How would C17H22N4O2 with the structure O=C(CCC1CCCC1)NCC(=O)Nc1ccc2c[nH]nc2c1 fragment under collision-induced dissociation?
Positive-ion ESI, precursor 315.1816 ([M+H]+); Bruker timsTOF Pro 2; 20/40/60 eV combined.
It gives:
191.0932 ... 12 (C9H11N4O+)
182.1180 ... 5 (C10H16NO2+)
154.1231 ... 5 (C9H16NO+)
134.0717 ... 100 (C7H8N3+)
125.0965 ... 5 (C8H13O+)
107.0860 ... 5 (C8H11+)
107.0608 ... 6 (C6H7N2+)
79.0547 ... 7 (C6H7+)
